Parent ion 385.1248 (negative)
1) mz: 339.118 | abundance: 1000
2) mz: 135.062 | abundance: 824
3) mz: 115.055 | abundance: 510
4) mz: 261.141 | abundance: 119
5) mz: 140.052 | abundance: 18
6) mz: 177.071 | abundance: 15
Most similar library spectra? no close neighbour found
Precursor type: [M+HCOO]-
Formulas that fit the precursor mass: C16H21FN2O3S (+2.7 ppm), C27H16 (+4.1 ppm), C12H21FN2O8 (-4.7 ppm); 68 CHNOPSFCl formulas within 10 ppm
Based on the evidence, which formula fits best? C16H21FN2O3S
What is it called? 4-(2-fluorophenyl)-N-(1-methanesulfonylpiperidin-3-yl)but-3-enamide
Canonical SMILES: C1C(NC(=O)CC=Cc2ccccc2F)CCCN1S(C)(=O)=O
Which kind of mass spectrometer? Bruker timsTOF Pro 2
Collision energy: stepped 20/40/60 eV
Collision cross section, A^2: 191.4
